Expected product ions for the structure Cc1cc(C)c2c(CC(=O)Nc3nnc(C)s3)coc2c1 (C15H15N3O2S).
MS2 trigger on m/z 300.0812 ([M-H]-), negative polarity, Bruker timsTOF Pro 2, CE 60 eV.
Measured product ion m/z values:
72.9857 0.10
80.0247 0.07
114.0135 0.18
129.0707 0.36
143.0532 0.05
145.0667 0.04
156.0600 0.09
157.0656 1.00
159.0745 0.05
159.0824 0.06
185.0605 0.52
Ion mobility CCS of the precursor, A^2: 175.3
